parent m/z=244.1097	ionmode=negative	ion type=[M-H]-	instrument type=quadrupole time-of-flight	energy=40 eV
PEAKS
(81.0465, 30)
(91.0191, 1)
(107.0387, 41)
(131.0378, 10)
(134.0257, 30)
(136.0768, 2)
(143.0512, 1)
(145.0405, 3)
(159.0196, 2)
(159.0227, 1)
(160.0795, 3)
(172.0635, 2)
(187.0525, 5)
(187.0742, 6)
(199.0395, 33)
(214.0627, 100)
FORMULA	C13H15N3O2
SMILES	CCOc1cccc(NC(=O)c2cc(C)n[nH]2)c1
